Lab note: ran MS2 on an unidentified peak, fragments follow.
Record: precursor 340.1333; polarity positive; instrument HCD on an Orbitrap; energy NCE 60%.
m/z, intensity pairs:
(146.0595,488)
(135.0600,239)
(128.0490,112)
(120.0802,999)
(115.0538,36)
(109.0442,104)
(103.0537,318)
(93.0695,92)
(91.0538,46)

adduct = [M+H-H2O]+
formula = C20H20FNO4
rdbe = 11
groups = amide, alcohol, carbamate, benzene ring, aryl fluoride
smiles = O=C(CCCC(O)c1ccc(F)cc1)N1C(=O)OCC1c1ccccc1
